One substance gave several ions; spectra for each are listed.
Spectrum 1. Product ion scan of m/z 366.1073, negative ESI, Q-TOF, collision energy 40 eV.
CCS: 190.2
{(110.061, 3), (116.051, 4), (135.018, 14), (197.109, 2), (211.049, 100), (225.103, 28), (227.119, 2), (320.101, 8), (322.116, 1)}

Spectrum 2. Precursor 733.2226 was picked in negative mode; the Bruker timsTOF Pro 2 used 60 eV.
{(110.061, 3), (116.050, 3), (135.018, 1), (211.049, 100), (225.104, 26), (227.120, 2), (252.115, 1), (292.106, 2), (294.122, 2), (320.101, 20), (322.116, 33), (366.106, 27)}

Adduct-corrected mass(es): 367.1146 from 366.1073 as [M-H]-, 367.1149 from 733.2226 as [2M-H]-.
Q: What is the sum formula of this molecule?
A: C17H16F3N3O3
Q: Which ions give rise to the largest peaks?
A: from the [2M-H]- precursor, 320.101 C16H13F3N3O-, 225.104 C14H13N2O-, 211.049 C10H6F3N2-, 116.050 C8H6N-
Q: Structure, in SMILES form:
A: c1(C(F)(F)F)ccn(-c2ccc(C(=O)N3CCCCC3C(=O)O)cc2)n1
